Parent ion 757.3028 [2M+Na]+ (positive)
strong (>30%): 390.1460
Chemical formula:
C17H25N3O4S
Formula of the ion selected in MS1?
C34H50N6NaO8S2+
Annotate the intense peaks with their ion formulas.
390.1460 C17H25N3NaO4S+
MS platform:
Bruker timsTOF Pro 2
CE:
20 eV
Collision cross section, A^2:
260.5
